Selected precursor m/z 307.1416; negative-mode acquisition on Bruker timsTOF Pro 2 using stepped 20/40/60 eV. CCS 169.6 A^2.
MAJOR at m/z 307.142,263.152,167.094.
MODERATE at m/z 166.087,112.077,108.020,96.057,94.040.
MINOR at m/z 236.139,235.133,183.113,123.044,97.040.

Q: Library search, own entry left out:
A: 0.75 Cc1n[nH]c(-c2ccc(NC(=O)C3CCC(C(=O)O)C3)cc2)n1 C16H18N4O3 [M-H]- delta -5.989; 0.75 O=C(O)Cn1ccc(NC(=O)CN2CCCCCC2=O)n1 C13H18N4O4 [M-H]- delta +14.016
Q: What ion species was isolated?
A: [M-H]-
Q: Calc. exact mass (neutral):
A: 308.1485
Q: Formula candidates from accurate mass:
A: C14H20N4O4 (+1.4 ppm), C17H19F3N2 (-3.8 ppm), C13H25ClN2O4 (-4.6 ppm), C14H21ClN6 (-8.9 ppm); 24 CHNOPSFCl formulas within 10 ppm
Q: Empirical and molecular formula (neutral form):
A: C14H20N4O4
Q: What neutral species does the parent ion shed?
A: CO2 (carbon dioxide) to 263.152
Q: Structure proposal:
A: CC(NC(=O)C1CCCC1)C(=O)Nc1cnn(CC(=O)O)c1
